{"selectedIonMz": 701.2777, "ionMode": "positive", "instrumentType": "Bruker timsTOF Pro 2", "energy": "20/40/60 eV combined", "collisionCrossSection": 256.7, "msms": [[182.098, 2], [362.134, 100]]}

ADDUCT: [2M+Na]+
FORMULA: C16H25N3OS2
PRECURSOR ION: C32H50N6NaO2S4+
FRAGMENTS: 362.134 C16H25N3NaOS2+
GROUPS: urea; thioether; thiazole
SMILES: CCSC1CCC(N(C)C(=O)NCc2csc(C3CC3)n2)C1
